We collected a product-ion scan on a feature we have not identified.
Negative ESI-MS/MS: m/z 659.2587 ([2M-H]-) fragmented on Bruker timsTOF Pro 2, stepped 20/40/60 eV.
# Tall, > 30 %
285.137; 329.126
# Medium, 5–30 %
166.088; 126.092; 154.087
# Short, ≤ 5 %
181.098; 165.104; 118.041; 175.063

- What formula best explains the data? C16H18N4O4
- 2D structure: O=C(O)C(C(=O)NCc1nc(-c2ccncc2)no1)C1CCCC1
